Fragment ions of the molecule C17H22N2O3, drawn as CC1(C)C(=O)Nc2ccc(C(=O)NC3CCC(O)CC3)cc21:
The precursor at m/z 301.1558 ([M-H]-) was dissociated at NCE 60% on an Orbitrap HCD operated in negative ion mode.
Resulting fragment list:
mz,intensity,formula
160.0762,100,C10H10NO-
285.1240,61,C16H17N2O3-
145.0527,56,C9H7NO-
286.1317,48,C16H18N2O3-
301.1553,18,C17H21N2O3-
188.0586,14,C10H8N2O2-
203.0819,14,C11H11N2O2-
41.9981,7,CNO-
